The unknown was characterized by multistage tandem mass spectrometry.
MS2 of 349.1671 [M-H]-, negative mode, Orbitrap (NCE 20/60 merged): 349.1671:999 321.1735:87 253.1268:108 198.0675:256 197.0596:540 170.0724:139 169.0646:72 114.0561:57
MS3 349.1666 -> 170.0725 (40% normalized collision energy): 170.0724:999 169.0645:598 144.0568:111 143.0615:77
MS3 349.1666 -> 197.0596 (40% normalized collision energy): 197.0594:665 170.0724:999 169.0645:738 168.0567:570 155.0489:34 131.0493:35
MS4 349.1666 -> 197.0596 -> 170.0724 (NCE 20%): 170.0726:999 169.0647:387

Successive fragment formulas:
C20H21N4O2- -(C10H13NO2)-> C10H8N3-
C20H21N4O2- -(C9H14NO)-> C11H7N3O-
Formula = C20H22N4O2
Smiles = O=C(CC1CC2CCC(C1)N2)Nc1ccc2nc(-c3ccco3)[nH]c2c1
